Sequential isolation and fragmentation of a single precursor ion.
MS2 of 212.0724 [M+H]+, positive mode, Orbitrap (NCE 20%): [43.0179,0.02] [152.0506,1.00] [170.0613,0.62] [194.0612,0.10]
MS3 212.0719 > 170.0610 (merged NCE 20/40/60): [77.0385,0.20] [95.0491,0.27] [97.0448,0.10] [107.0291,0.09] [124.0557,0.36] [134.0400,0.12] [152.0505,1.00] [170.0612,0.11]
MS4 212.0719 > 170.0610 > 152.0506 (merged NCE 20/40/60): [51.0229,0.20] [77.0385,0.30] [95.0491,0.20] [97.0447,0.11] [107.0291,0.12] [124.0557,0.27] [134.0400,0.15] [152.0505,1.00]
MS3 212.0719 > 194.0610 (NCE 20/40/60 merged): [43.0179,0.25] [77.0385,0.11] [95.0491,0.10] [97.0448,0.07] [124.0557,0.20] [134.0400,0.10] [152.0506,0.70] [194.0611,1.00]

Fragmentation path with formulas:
C10H11FNO3+ -(C2H2O)-> C8H9FNO2+ -(H2O)-> C8H7FNO+
C10H11FNO3+ -(H2O)-> C10H9FNO2+
1. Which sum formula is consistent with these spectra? C10H10FNO3
2. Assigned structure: OC(=O)c1cccc(F)c1N(C)C(C)=O
